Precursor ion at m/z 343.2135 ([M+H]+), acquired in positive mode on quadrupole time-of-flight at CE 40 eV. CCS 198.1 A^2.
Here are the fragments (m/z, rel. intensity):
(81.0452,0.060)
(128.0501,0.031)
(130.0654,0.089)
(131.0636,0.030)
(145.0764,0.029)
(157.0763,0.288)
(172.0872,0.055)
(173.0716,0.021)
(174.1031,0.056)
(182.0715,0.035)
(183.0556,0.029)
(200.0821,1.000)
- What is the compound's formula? C19H26N4O2
- Compound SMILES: Cc1nn(-c2ccccc2)cc1NC(=O)NC1CC(C)(C)OC1(C)C
